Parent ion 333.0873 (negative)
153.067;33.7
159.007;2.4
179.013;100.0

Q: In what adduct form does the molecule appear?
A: [M-H]-
Q: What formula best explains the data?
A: C14H14F4N2O3
Q: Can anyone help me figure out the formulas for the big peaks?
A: 179.013 C7H3F4O-, 153.067 C7H9N2O2-
Q: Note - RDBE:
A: 7
Q: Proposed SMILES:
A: O=C1CCCC(CNC(=O)c2c(F)cc(OC(F)F)cc2F)N1
Q: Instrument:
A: Bruker timsTOF Pro 2
Q: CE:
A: 20 eV
Q: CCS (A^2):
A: 178.7
